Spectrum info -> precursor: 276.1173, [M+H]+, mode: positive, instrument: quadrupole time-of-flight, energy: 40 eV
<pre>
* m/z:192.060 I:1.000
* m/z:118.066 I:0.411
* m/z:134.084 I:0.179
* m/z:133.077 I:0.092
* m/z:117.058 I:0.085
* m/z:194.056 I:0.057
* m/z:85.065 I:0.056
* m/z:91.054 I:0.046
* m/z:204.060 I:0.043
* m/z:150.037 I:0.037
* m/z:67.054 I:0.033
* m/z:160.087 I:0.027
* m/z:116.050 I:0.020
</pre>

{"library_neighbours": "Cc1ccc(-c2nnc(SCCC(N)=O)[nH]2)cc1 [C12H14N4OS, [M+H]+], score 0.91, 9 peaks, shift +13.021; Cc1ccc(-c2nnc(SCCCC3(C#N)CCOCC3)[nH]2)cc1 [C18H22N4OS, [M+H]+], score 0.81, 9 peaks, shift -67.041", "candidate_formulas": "C9H20F2NO4P (+0.8 ppm), C6H19ClFN7S (+1.8 ppm), C14H17N3OS (+2.9 ppm), C13H22ClNOS (-3.8 ppm), C6H16ClF2N7O (+9.9 ppm); 26 CHNOPSFCl formulas within 10 ppm", "formula": "C14H17N3OS", "fragments": "204.060 C10H10N3S+; 192.060 C9H10N3S+; 91.054 C7H7+; 85.065 C5H9O+; 67.054 C5H7+", "smiles": "Cc1ccc(-c2nnc(SCC3CCCO3)[nH]2)cc1"}
